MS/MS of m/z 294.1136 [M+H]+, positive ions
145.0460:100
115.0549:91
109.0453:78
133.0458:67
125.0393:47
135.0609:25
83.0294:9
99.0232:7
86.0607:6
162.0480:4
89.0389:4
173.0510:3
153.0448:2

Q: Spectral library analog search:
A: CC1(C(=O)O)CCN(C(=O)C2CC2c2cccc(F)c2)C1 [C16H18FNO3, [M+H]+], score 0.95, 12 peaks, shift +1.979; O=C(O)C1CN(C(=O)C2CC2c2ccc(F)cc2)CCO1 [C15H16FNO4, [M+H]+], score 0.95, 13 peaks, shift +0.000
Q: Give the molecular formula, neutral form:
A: C15H16FNO4
Q: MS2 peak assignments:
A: 145.0460 C10H6F+, 135.0609 C9H8F+, 133.0458 C9H6F+, 109.0453 C7H6F+, 99.0232 C8H3+
Q: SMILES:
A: O=C(O)C1CN(C(=O)C2CC2c2cccc(F)c2)CCO1
Q: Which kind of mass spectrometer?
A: Bruker timsTOF Pro 2
Q: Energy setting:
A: 60 eV
Q: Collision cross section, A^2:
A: 165.2
